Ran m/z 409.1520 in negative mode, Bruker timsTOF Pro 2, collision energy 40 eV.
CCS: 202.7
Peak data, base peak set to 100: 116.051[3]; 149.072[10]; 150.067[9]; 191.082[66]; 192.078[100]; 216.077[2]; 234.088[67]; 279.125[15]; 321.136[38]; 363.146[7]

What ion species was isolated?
[M+HCOO]-
Enter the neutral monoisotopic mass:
364.1535
Which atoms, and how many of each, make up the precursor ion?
C21H21N4O5-
MS2 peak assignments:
234.088 C11H12N3O3-; 192.078 C9H10N3O2-; 191.082 C10H11N2O2-
Fragment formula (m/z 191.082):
C10H11N2O2-
Product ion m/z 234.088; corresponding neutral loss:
C10H9NO2
Provide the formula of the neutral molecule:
C20H20N4O3
Degrees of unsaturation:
13
What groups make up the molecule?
amide, benzene ring, indole
Deduced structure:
CC(=O)Nc1cc(NC(C)=O)cc(C(=O)NCc2cc3ccccc3[nH]2)c1
